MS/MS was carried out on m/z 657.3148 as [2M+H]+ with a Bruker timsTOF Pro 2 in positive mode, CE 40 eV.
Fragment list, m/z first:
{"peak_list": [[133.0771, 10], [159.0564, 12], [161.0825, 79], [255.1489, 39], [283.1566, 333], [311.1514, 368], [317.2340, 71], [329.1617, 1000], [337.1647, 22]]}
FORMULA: C17H20N4O3
SMILES: O=C(CC1(C(=O)O)CCCCC1)Nc1cccc(-n2ccnn2)c1
